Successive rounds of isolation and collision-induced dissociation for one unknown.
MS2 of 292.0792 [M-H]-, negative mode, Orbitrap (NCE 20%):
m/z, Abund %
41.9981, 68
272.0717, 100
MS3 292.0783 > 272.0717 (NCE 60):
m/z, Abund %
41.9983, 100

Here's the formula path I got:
C15H12F2NO3- -(FH)-> C15H11FNO3-
1. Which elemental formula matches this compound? C15H13F2NO3
2. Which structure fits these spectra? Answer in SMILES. CCc1cc(O)c(Oc2ccc(C(N)=O)cc2F)cc1F
